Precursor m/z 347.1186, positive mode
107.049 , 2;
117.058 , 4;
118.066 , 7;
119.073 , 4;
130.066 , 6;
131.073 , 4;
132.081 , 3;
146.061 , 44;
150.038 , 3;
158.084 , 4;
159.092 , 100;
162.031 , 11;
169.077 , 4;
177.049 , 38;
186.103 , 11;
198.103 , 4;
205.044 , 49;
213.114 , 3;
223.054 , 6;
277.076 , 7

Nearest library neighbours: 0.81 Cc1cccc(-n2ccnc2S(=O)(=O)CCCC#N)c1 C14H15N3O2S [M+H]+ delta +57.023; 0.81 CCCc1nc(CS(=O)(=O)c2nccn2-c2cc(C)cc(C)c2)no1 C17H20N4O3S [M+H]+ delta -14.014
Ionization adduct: [M+H]+
Give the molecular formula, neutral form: C16H18N4O3S
Q: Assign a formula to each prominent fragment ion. 277.076 C12H13N4O2S+, 223.054 C10H11N2O2S+, 205.044 C10H9N2OS+, 177.049 C9H9N2S+, 159.092 C10H11N2+, 158.084 C10H10N2+
Connectivity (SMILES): Cc1cccc(-n2ccnc2S(=O)(=O)Cc2noc(C(C)C)n2)c1
MS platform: Bruker timsTOF Pro 2
CE: 40 eV
